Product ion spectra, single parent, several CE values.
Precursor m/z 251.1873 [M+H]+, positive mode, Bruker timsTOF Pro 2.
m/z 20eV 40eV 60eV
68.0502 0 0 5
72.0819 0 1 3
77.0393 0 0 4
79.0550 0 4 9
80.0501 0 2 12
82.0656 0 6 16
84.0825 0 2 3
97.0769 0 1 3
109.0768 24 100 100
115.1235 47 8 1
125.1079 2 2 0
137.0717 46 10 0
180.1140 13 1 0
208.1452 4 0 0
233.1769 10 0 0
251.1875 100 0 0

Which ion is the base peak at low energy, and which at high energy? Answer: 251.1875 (C13H23N4O+) and 109.0768 (C6H9N2+), respectively.
Question: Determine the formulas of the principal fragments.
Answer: 233.1769 C13H21N4+, 180.1140 C9H14N3O+, 137.0717 C7H9N2O+, 115.1235 C6H15N2+, 109.0768 C6H9N2+, 82.0656 C5H8N+, 80.0501 C5H6N+
Question: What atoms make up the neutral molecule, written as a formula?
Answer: C13H22N4O
Question: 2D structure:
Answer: Cc1cc(C)nn1CC(=O)N1CCN(CC)CC1
